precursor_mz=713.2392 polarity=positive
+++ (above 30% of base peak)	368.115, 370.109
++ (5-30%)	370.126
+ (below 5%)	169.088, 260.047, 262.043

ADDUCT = [2M+Na]+
FORMULA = C18H20ClN3O2
GROUPS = amide, benzene ring, pyridine, aryl chloride
SMILES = Cc1cc(Cl)c(C(=O)NCCC(=O)NCc2ccccn2)cc1C
NAME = 3-[(2-chloro-4,5-dimethylphenyl)formamido]-N-[(pyridin-2-yl)methyl]propanamide
INSTRUMENT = Bruker timsTOF Pro 2
COLLISION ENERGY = 60 eV
CCS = 255.1
